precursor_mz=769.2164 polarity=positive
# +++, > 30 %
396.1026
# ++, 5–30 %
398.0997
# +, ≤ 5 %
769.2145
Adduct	[2M+Na]+
Formula	C15H23N3O4S2
Instrument	Bruker timsTOF Pro 2
Collision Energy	20 eV
Ccs	262.3
